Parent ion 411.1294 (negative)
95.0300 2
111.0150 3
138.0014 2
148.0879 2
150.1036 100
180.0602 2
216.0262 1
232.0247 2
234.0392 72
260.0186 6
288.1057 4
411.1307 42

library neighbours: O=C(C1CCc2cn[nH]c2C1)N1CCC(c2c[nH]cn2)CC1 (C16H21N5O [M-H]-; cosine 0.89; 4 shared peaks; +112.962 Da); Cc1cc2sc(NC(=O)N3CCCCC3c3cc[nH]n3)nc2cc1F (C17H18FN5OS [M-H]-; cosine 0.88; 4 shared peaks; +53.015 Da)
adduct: [M-H]-
formula: C21H21FN4O2S
fragments: 260.0186 C13H7FNO2S-, 234.0392 C12H9FNOS-, 150.1036 C8H12N3-
rdbe: 13
groups: amide, benzene ring, piperidine, thiophene, imidazole, aryl fluoride
smiles: Cc1cc(NC(=O)c2cccc(F)c2)sc1C(=O)N1CCCC(c2ncc[nH]2)C1
instrument: Bruker timsTOF Pro 2
collision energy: 40 eV
ccs: 197.3
